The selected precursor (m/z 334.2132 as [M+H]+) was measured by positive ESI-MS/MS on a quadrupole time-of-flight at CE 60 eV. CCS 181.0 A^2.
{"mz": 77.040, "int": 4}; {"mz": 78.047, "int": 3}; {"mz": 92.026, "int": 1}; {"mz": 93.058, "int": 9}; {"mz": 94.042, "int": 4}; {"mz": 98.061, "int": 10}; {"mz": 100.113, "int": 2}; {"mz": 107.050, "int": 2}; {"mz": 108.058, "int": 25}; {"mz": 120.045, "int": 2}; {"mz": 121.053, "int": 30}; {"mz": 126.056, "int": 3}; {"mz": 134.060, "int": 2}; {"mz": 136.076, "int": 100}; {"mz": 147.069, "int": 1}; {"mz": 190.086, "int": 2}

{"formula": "C18H27N3O3", "diagnostic_ions": "77.040 = phenyl", "name": "N-[2-(diethylamino)ethyl]-1-(4-methoxyphenyl)-5-oxopyrrolidine-3-carboxamide", "smiles": "CCN(CC)CCNC(=O)C1CC(=O)N(c2ccc(OC)cc2)C1"}
